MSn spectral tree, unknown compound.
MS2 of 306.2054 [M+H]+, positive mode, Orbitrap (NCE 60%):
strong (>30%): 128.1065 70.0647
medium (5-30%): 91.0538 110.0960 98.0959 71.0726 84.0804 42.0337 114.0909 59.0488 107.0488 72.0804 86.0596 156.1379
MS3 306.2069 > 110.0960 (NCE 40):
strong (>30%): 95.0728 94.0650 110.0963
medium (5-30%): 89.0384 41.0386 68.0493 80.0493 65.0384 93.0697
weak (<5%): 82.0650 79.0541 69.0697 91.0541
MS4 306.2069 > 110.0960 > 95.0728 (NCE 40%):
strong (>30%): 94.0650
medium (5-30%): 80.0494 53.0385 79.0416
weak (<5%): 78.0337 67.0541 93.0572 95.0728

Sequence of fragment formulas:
C18H28NO3+ -(C11H16O3)-> C7H12N+ -(CH3)-> C6H9N+
Formula	C18H27NO3
Smiles	C=CCc1ccccc1OCC(O)CN1CC(C)OC(C)C1
